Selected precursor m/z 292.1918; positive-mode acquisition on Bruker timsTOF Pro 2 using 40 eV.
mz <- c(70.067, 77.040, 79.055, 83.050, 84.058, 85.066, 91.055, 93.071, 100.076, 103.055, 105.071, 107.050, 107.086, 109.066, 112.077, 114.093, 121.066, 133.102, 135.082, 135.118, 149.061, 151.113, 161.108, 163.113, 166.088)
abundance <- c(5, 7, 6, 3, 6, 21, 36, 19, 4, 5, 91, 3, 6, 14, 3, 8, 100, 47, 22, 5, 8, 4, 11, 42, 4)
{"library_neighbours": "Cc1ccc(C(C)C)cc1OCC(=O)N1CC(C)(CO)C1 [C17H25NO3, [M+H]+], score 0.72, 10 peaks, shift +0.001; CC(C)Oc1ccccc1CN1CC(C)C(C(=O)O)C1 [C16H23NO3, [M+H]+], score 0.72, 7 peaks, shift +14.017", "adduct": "[M+H]+", "neutral_mass": "291.1834", "formula": "C17H25NO3", "fragments": "133.102 C10H13+, 121.066 C8H9O+, 105.071 C8H9+", "smiles": "Cc1cc(OCC(=O)NCC2CCCO2)ccc1C(C)C", "name": "2-[3-methyl-4-(propan-2-yl)phenoxy]-N-[(oxolan-2-yl)methyl]acetamide"}
